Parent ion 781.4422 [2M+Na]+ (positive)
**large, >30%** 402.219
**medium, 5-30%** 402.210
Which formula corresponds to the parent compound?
C23H29N3O2
Rings/DBs:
11
Instrument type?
Bruker timsTOF Pro 2
CE:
20 eV
CCS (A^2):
277.5
